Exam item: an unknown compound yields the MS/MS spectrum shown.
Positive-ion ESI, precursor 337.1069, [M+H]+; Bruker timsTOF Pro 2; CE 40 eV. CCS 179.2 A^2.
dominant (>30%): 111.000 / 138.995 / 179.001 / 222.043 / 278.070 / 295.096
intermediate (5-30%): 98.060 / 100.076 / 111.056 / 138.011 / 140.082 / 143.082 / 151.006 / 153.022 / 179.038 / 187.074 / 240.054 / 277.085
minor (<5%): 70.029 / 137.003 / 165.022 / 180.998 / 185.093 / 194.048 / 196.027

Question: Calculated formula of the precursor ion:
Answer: C15H18ClN4O3+
Question: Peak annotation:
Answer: 295.096 C13H16ClN4O2+; 278.070 C13H13ClN3O2+; 240.054 C10H11ClN3O2+; 222.043 C10H9ClN3O+; 179.001 C8H4ClN2O+; 153.022 C7H6ClN2+; 143.082 C6H11N2O2+; 111.000 C6H4Cl+
Question: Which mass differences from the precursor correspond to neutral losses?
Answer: C2H2O (ketene) to 295.096
Question: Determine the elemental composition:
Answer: C15H17ClN4O3
Question: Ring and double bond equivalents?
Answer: 9
Question: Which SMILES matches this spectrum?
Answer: CC(=O)NCC1CN(c2nnc(-c3cccc(Cl)c3)o2)CCO1
